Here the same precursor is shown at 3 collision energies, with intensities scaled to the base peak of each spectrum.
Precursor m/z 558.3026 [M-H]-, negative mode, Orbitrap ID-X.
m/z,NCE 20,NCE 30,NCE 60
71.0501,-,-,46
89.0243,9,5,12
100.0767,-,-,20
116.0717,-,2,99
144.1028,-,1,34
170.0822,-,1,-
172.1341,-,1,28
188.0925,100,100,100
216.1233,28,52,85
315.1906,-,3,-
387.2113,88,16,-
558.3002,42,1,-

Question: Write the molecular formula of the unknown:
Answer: C26H45N3O10
Question: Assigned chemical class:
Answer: Organic acids and derivatives > Peptidomimetics > Depsipeptides
Question: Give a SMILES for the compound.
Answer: CC(O)C(=O)NC(C(=O)OC(C(=O)NC(C(=O)OC(C)C(=O)NC(C(=O)O)C(C)C)C(C)C)C(C)C)C(C)C
